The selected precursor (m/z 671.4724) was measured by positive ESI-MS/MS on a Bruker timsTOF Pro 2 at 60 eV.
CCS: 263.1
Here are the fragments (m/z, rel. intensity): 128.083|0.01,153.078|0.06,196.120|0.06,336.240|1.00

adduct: [2M+H]+
formula: C17H29N5O2
name: 3-ethyl-N-methyl-N-({7-methyl-8-oxo-5H,6H,7H,8H-[1,2,4]triazolo[4,3-a]pyrazin-3-yl}methyl)heptanamide
smiles: CCCCC(CC)CC(=O)N(C)Cc1nnc2n1CCN(C)C2=O
